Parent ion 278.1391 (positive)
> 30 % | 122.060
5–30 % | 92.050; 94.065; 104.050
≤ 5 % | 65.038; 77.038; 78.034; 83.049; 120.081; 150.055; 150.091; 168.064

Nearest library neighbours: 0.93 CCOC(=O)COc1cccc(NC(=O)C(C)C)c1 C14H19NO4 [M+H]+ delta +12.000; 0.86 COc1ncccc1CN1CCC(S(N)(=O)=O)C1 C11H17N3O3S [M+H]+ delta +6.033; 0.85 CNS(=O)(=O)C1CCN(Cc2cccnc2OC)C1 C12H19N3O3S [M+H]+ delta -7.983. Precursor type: [M+H]+. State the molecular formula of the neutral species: C15H19NO4. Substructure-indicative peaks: 77.038 = phenyl. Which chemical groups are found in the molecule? ester; amide; benzene ring. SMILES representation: C(C)OC(=O)COc1cccc(NC(=O)C2CCC2)c1. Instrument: Bruker timsTOF Pro 2. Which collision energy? 40 eV. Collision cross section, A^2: 166.4.
